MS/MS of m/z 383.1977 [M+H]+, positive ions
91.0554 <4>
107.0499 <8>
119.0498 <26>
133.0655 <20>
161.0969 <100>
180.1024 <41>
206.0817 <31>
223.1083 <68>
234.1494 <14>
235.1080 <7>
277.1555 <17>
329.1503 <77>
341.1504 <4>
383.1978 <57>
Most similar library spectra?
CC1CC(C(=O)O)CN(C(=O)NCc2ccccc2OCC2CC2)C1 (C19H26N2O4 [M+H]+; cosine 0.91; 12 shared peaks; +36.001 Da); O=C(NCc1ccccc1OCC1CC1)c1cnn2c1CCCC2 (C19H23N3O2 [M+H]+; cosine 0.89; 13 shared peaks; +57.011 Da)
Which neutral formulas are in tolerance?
C25H25F3 (-1.1 ppm), C22H26N2O4 (+3.1 ppm), C18H28FN4O2P (-7.8 ppm), C15H31FN4O2S2 (+8.3 ppm); 70 CHNOPSFCl formulas within 10 ppm
Formula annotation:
C22H26N2O4
Assigned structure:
O=C(NCc1ccccc1OCC1CC1)N1CCOC(c2cccc(O)c2)C1
MS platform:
Bruker timsTOF Pro 2
CE:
20 eV
CCS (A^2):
276.6
